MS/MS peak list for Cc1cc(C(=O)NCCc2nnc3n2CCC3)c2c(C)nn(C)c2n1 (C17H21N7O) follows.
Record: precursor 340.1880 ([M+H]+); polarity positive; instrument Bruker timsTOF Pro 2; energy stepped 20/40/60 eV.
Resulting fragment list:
M/Z  rel. int.  Annotation
108.0560  0.08  C5H6N3+
136.0874  1.00  C7H10N3+
160.0875  0.19  C9H10N3+
188.0824  0.05  C10H10N3O+
322.1783  0.03  C17H20N7+
340.1890  0.65  C17H22N7O+
